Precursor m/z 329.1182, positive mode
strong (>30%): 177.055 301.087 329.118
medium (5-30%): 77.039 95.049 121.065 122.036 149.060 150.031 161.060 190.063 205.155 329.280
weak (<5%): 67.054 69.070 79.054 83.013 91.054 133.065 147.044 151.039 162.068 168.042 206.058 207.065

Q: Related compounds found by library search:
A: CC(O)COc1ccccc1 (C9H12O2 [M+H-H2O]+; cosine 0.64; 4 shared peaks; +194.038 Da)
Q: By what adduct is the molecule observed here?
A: [M+H]+
Q: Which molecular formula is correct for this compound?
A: C19H17FO4
Q: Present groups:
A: benzene ring, aryl fluoride
Q: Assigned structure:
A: CCOc1ccc2c(=O)c(Oc3ccc(F)cc3)c(C)oc2c1C
Q: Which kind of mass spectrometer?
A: Orbitrap ID-X, MSn scans merged into one pseudo-MS2
Q: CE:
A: stepped or merged NCE 20/40/45/60
